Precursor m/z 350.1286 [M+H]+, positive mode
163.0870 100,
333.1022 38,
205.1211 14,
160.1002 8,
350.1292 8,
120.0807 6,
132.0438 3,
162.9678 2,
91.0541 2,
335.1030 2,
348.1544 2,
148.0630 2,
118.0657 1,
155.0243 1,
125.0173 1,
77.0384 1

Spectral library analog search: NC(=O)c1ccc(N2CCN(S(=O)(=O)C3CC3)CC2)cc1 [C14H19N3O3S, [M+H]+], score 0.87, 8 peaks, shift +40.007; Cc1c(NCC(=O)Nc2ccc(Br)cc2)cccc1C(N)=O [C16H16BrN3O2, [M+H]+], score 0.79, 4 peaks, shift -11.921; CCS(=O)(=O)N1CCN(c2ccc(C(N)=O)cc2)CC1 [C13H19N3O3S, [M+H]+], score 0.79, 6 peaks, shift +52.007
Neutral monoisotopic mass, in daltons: 349.1209
Based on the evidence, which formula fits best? C15H19N5O3S
Label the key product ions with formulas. 333.1022 C15H17N4O3S+, 163.0870 C9H11N2O+, 160.1002 C10H12N2+, 132.0438 C8H6NO+, 120.0807 C8H10N+
Translate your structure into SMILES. Cn1nccc1S(=O)(=O)N1CCN(c2ccc(C(N)=O)cc2)CC1
MS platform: Bruker timsTOF Pro 2
CE: stepped 20/40/60 eV
Collision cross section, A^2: 183.1
